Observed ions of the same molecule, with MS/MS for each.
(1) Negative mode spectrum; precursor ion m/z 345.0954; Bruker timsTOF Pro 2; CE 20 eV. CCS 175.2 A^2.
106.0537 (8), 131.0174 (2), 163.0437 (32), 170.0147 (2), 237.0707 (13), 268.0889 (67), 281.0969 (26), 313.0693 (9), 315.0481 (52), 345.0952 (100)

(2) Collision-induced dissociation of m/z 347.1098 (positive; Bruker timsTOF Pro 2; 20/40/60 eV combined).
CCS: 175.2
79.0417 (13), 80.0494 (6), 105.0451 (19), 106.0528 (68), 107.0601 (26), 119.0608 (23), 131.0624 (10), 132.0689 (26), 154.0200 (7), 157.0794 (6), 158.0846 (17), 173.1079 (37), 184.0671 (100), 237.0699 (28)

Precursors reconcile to 346.1027 from 345.0954 as [M-H]-, 346.1025 from 347.1098 as [M+H]+.
Question: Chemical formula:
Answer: C14H22N2O4S2
Question: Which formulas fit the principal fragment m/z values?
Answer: from the [M-H]- precursor, 315.0481 C12H15N2O4S2-, 313.0693 C13H17N2O3S2-, 163.0437 C6H11O3S-
Question: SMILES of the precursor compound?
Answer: COC(CS(=O)(=O)Nc1ccccc1N=S(C)(C)=O)C1CC1
